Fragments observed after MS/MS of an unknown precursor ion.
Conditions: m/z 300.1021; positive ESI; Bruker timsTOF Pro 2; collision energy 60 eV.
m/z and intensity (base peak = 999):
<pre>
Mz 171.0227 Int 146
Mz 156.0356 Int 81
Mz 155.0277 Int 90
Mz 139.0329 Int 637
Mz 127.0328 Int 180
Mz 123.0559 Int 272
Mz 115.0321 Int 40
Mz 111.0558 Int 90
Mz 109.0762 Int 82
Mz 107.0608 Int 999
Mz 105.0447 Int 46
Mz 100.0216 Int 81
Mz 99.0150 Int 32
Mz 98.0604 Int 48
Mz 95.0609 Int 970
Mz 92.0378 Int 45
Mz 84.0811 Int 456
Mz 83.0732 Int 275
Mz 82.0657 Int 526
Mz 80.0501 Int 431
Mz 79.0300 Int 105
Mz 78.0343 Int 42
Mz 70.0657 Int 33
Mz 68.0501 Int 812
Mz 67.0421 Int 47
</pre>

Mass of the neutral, [M+H]+ basis: 300.1021 - 1.0073 = 299.0948 Da
41 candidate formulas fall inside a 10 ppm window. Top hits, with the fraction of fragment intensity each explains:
C12H17N3O4S +2.8 ppm, 84%
C10H14FN7OS -5.5 ppm, 82%
C7H15F2N7O2S -9.3 ppm, 84%
Fragment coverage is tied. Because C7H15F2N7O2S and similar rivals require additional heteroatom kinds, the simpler C12H17N3O4S is chosen (+2.8 ppm; RDBE 6).
Which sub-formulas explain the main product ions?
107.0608 C6H7N2+, loss of C6H11NO4S
95.0609 C5H7N2+, loss of C7H11NO4S
84.0811 C5H10N+, loss of C7H8N2O4S; tetrahydropyridinium (piperidine type)
82.0657 C5H8N+, loss of C7H10N2O4S
68.0501 C4H6N+, loss of C8H12N2O4S
Fragments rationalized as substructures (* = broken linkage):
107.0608 *c1cnc2n1CCC2
84.0811 *C1CCCCN1*
82.0657 *C1CCCCN1*
It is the C12H17N3O4S compound drawn as C1CCc2ncc(S(=O)(=O)N3CCCCC3C(=O)O)n21.
